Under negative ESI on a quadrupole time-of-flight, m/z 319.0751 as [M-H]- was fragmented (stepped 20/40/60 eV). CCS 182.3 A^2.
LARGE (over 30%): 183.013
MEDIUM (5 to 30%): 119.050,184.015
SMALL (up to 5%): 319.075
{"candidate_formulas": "C18H13ClN4 (-1.6 ppm), C15H16N2O4S (-2.2 ppm), C23H12O2 (-4.2 ppm), C9H22Cl2N4O2S (-5.2 ppm), C13H13FN6OS (-9.9 ppm); 76 CHNOPSFCl formulas within 10 ppm", "formula": "C15H16N2O4S", "fragments": "183.013 C8H7O3S-, 119.050 C8H7O-", "smiles": "Cc1noc(C2CC2)c1NS(=O)(=O)c1ccc2c(c1)CCO2"}
